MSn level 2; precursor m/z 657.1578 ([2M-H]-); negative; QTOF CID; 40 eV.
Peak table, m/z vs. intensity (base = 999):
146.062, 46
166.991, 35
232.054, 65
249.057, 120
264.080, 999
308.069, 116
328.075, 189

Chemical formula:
C15H17ClFNO4
Fragment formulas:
308.069 C15H15ClNO4-; 264.080 C14H15ClNO2-; 249.057 C13H10FO4-; 166.991 C8H4ClO2-; 146.062 C6H9FNO2-
Structure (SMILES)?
COc1ccc(Cl)cc1CC(=O)N1CCC(CF)(C(=O)O)C1
Compound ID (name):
1-[2-(5-chloro-2-methoxyphenyl)acetyl]-3-(fluoromethyl)pyrrolidine-3-carboxylic acid
